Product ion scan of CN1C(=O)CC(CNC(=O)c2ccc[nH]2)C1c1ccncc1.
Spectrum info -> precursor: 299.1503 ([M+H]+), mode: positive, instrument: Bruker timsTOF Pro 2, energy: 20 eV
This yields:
s, >30% | 94.0292	206.1292	299.1502
m, 5-30% | 189.1031	232.1090
w, <5% | 177.1032
